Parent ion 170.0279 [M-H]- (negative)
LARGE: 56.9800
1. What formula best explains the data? C7H9NO2S
2. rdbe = 4
3. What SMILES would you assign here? c1(C(C)C)ncc(C(=O)O)s1
4. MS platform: Orbitrap ID-X
5. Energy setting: NCE 60%
